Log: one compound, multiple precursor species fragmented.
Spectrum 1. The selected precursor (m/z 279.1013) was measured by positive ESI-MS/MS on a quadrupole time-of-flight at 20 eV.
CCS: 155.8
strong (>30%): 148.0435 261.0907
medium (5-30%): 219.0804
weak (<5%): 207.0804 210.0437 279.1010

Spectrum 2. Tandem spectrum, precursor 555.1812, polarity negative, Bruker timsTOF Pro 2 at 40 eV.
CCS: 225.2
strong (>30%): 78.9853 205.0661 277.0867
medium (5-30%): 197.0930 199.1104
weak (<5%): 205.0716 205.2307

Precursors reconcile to 278.0940 from 279.1013 as [M+H]+, 278.0942 from 555.1812 as [2M-H]-.
1. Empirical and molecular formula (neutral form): C10H18N2O5S
2. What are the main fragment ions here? from the [2M-H]- precursor, 277.0867 C10H17N2O5S-, 199.1104 C9H15N2O3-, 197.0930 C9H13N2O3-, 78.9853 CH3O2S-
3. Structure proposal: CN(CCC(=O)O)C(=O)C1CCCN1S(C)(=O)=O
4. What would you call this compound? 3-[1-(1-methanesulfonylpyrrolidin-2-yl)-N-methylformamido]propanoic acid
